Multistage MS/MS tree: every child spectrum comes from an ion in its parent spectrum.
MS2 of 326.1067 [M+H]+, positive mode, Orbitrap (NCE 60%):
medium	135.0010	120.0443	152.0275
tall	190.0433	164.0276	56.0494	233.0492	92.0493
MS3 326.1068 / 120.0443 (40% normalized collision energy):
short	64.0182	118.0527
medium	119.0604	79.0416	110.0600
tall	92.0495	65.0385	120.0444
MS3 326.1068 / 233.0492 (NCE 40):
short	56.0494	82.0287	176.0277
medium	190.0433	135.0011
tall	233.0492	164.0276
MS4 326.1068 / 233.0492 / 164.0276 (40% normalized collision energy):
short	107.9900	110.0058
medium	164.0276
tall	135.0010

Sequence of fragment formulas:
C16H16N5OS+, minus C9H10N4S gives C7H6NO+
C16H16N5OS+, minus C6H7N gives C10H9N4OS+, minus C3H3NO gives C7H6N3S+
Provide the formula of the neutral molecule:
C16H15N5OS
Which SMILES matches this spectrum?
O=C(Cc1cccnc1)NC1CN(c2ncnc3ccsc23)C1
